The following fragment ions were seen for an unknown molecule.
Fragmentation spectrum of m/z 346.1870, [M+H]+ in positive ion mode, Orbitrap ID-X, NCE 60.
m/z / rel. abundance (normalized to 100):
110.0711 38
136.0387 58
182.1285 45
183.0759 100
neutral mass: 345.1801
precursor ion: C17H24N5O3+
formula: C17H23N5O3
groups: amide; pyrazole
smiles: Cc1nn(C)c(=O)c(C(=O)Nc2cc(C3CCCOC3)nn2C)c1C
